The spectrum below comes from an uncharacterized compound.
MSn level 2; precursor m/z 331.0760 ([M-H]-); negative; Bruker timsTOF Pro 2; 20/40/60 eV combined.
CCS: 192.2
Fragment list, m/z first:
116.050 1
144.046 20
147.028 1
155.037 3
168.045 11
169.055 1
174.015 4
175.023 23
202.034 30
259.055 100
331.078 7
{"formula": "C16H16N2O4S", "smiles": "CNC(=O)c1cnc(C=Cc2cccc(OC(C)C(=O)O)c2)s1"}
